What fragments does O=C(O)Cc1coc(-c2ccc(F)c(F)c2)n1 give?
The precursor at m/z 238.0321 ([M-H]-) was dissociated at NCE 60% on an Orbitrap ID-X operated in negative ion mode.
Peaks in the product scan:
55.0184 100
113.0203 57
93.0140 39
118.0092 25
138.0154 16
98.0031 7
73.0078 5
52.0188 4
134.0404 3
100.0188 3
41.9981 3
120.0246 2
